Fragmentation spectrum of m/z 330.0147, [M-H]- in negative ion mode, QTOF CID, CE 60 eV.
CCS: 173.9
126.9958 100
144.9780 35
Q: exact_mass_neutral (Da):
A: 331.0216
Q: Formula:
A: C12H14ClN3O2S2
Q: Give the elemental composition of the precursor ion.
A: C12H13ClN3O2S2-
Q: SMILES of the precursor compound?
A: c1cc(OCC(O)CSc2nnc(NC)s2)ccc1Cl
Q: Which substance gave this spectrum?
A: 1-(4-chlorophenoxy)-3-{[5-(methylamino)-1,3,4-thiadiazol-2-yl]sulfanyl}propan-2-ol
